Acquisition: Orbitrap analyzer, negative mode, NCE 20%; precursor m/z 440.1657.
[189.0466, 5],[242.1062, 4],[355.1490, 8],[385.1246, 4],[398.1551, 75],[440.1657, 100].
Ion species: [M-H]-. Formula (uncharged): C23H27N3O4S. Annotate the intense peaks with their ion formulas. 398.1551 C21H24N3O3S-, 355.1490 C20H23N2O2S-, 242.1062 C14H14N2O2-. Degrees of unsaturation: 12. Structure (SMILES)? CCc1noc(NC(C)=O)c1-c1ccc(C)c(S(=O)(=O)Nc2c(C)cc(C)cc2C)c1. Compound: N-(3-ETHYL-4-{4-METHYL-3-[(2,4,6-TRIMETHYLPHENYL)SULFAMOYL]PHENYL}-1,2-OXAZOL-5-YL)ACETAMIDE.
